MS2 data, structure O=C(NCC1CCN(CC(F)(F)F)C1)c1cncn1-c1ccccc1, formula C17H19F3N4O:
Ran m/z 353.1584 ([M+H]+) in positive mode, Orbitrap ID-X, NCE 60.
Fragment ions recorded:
30-100%: m/z 116.0493 171.0552 [C10H7N2O+]
5-30%: m/z 143.0603 [C9H7N2+] 145.0759 [C9H9N2+]
0-5%: m/z 91.0541 104.0494 118.0650 164.0681 [C7H9F3N+] 166.0838 [C7H11F3N+] 200.0818 [C11H10N3O+]
